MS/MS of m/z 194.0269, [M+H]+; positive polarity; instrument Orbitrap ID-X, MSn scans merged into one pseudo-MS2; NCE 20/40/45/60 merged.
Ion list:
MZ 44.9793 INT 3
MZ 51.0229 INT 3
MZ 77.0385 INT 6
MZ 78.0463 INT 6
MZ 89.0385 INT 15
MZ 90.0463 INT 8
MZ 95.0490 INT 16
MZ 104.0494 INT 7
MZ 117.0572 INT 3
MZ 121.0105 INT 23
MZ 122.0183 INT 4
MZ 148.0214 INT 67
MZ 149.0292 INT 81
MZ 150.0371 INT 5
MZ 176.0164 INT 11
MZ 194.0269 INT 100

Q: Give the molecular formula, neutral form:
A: C9H7NO2S
Q: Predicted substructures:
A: carboxylic acid, benzene ring, thiazole
Q: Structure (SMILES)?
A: O=C(O)Cc1ccc2ncsc2c1
